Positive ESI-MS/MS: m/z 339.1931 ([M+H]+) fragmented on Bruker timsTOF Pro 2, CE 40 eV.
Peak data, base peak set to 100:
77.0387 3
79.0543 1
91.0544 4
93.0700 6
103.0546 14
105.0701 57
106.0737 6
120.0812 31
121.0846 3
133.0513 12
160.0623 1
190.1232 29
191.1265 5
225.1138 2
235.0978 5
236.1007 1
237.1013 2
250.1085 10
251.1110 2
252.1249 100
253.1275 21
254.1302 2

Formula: C18H22N6O
Groups: alcohol; tertiary amine; benzene ring; pyrrolidine; pyrazole; pyrimidine
Smiles: Cn1ncc2c(NCc3ccccc3CN3CCC(O)C3)ncnc21
